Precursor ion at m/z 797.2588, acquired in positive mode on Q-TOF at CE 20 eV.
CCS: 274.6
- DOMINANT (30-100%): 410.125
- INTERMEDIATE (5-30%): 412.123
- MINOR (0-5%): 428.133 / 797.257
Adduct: [2M+Na]+
Formula: C20H22ClN3O3
Precursor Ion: C40H44Cl2N6NaO6+
